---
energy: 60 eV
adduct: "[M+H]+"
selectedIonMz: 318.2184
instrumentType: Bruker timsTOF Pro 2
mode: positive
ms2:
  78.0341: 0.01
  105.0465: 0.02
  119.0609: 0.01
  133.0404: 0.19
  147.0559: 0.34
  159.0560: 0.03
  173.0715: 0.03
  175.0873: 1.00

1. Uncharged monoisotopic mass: 317.2103
2. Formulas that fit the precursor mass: C11H27N9S (+0.3 ppm), C15H28FN3O3 (-1.1 ppm), C18H27N3O2 (+2.5 ppm), C16H32NO3P (-2.7 ppm), C17H32ClNO2 (-3.3 ppm); 12 CHNOPSFCl formulas within 10 ppm
3. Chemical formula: C18H27N3O2
4. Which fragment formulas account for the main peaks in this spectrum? 175.0873 C10H11N2O+; 159.0560 C9H7N2O+; 147.0559 C8H7N2O+; 133.0404 C7H5N2O+
5. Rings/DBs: 7
6. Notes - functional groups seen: urea; pyridine; pyrrolidine
7. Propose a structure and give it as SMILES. C(C)(C)COC1CCN(C(=O)Nc2cnc3c(c2)CCCC3)C1
